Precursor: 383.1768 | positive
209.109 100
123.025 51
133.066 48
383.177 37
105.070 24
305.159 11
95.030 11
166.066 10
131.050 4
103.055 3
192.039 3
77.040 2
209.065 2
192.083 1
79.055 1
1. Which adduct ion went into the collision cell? [M+H]+
2. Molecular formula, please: C22H23FN2O3
3. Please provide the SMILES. O=C(CC1CCOc2ccccc21)N1CCN(C(=O)c2cccc(F)c2)CC1
4. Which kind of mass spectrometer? Bruker timsTOF Pro 2
5. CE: 20/40/60 eV combined
6. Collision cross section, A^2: 191.4
